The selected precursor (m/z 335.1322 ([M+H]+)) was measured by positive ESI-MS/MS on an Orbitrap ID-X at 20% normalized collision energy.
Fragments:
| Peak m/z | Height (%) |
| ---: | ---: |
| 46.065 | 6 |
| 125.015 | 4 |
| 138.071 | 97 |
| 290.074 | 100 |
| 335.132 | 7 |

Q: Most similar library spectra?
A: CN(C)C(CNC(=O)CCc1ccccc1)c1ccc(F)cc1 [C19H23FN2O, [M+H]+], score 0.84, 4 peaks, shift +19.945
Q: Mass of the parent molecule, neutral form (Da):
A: 334.1248
Q: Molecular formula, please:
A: C18H20ClFN2O
Q: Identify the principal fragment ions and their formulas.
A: 290.074 C16H14ClFNO+; 138.071 C8H9FN+; 125.015 C7H6Cl+; 46.065 C2H8N+
Q: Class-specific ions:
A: 125.015 = chlorobenzyl
Q: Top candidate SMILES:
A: CN(C)C(CNC(=O)Cc1ccc(Cl)cc1)c1ccc(F)cc1
